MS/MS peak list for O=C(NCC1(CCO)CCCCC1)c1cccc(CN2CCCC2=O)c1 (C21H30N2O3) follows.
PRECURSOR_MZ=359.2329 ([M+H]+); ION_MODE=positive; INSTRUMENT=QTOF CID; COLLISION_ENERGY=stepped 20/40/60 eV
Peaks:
91.055:14[C7H7+] 98.061:4[C5H8NO+] 119.050:64[C8H7O+] 140.144:8[C9H18N+] 174.092:5[C11H12NO+] 202.087:100[C12H12NO2+] 220.097:6 341.223:77[C21H29N2O2+] 359.233:58[C21H31N2O3+]
